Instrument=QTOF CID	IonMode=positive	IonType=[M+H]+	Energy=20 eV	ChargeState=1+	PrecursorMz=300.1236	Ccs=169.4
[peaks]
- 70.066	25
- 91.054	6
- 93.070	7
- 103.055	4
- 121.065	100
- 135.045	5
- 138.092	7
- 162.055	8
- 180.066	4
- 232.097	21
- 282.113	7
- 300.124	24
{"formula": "C17H17NO4", "smiles": "O=C(O)c1cccc(CC(=O)N2CCCC2c2ccco2)c1"}
